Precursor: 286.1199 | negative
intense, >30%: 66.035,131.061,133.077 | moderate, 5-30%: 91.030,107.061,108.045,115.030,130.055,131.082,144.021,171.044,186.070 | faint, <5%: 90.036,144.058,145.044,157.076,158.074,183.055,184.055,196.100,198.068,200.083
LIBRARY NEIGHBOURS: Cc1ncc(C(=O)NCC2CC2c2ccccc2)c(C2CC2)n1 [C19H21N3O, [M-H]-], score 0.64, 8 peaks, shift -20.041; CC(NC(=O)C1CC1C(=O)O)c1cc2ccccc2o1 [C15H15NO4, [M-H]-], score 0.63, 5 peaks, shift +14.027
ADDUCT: [M-H]-
NEUTRAL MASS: 287.1270
CANDIDATE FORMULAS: C15H17N3O3 (+0.6 ppm), C11H21F3NO2P (+3.4 ppm), C10H18ClN7O (+3.6 ppm), C15H17F4N (-8.8 ppm); 29 CHNOPSFCl formulas within 10 ppm
FORMULA: C15H17N3O3
FRAGMENTS: 133.077 C8H9N2-; 131.061 C8H7N2-; 130.055 C8H6N2-; 91.030 C5H3N2-; 66.035 C4H4N-
SMILES: Cc1nc(C2CC2)ncc1C(=O)NC1CC2(C(=O)O)CC12
INSTRUMENT: Bruker timsTOF Pro 2
COLLISION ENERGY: 60 eV
CCS: 172.2
